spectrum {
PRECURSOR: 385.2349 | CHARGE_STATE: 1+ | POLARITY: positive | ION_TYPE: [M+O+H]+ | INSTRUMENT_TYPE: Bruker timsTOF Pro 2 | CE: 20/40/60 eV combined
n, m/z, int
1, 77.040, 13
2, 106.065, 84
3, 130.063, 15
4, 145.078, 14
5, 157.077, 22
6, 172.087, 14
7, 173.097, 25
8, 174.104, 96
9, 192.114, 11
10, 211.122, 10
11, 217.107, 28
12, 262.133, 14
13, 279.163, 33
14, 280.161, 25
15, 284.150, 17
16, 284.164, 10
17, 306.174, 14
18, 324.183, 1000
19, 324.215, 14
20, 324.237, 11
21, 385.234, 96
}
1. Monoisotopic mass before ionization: 368.2325
2. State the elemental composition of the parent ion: C20H29N6O2+
3. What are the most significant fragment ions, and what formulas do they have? 324.183 C18H22N5O+, 174.104 C10H12N3+, 106.065 C7H8N+
4. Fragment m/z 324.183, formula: C18H22N5O+
5. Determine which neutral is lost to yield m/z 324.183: C2H7NO
6. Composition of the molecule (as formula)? C20H28N6O
7. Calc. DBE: 10
8. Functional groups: amide; tertiary amine; pyridine; pyrrolidine; pyrimidine
9. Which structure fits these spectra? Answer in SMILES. Cc1cncc(CNC(=O)c2nc(C)c(C)c(N3CCC(N(C)C)C3)n2)c1
